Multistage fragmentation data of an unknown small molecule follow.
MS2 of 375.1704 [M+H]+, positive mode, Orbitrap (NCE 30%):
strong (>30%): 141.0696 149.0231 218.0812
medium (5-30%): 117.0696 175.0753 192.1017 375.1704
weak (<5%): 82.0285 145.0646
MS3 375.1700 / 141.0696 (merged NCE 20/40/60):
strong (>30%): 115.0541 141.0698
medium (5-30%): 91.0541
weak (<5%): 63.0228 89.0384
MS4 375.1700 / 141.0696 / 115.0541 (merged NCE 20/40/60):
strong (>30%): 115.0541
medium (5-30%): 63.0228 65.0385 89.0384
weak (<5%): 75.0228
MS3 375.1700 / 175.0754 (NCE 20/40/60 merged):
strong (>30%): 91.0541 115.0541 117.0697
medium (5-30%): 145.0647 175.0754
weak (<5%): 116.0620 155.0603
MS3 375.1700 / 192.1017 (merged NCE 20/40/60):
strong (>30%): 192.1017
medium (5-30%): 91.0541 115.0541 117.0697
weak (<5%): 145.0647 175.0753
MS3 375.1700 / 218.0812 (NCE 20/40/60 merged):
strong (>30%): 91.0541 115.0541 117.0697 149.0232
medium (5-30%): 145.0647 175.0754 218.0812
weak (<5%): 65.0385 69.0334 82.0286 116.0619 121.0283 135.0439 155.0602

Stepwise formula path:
C23H23N2O3+, minus C12H14N2O3 gives C11H9+, minus C2H2 gives C9H7+
C23H23N2O3+, minus C12H12N2O gives C11H11O2+
C23H23N2O3+, minus C12H9NO gives C11H14NO2+
C23H23N2O3+, minus C11H11N gives C12H12NO3+
formula	C23H22N2O3
smiles	c12ccc(C3CCN(C(=O)NCc4cccc5ccccc45)C3)cc1OCO2
